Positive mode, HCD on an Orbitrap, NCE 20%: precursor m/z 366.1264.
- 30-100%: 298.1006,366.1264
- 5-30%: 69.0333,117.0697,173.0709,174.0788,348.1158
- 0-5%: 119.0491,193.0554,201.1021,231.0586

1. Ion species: [M+H]+
2. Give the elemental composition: C20H19N3O2S
3. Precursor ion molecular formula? C20H20N3O2S+
4. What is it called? N-[4-({[5-(2-METHYLPHENYL)-1,3,4-OXADIAZOL-2-YL]METHYL}SULFANYL)PHENYL]CYCLOPROPANECARBOXAMIDE
5. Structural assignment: Cc1ccccc1-c1nnc(CSc2ccc(NC(=O)C3CC3)cc2)o1
